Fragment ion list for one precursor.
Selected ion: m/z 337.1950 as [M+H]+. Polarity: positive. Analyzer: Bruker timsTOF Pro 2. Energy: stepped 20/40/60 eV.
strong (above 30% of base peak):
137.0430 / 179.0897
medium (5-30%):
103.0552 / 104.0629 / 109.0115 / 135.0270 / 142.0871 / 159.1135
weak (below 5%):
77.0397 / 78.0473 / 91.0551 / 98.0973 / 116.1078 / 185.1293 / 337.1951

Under [M+H]+, neutral M equals 337.1950 - 1.0073 = 336.1877 Da.
A 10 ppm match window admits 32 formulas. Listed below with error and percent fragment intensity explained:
C18H28N2O2S +1.7 ppm, 100%
C11H25FN8OS +6.3 ppm, 89%
C14H24N8S +9.7 ppm, 96%
C15H24N6O3 -9.7 ppm, 97%
Alternative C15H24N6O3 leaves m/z 109.0115 unexplained; C18H28N2O2S annotates it as C6H5S+.
C18H28N2O2S was retained as the molecular formula: +1.7 ppm, RDBE 6, best fragment agreement.
With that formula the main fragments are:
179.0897 C11H15S+, loss of C7H14N2O2
142.0871 C7H12NO2+, loss of C11H17NS
137.0430 C8H9S+, loss of C10H20N2O2
135.0270 C8H7S+, loss of C10H22N2O2
104.0629 C8H8+, loss of C10H21N2O2S
Record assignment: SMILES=CC(C)Sc1ccc(C(C)NC(=O)N2CCC(CO)CC2)cc1; formula=C18H28N2O2S
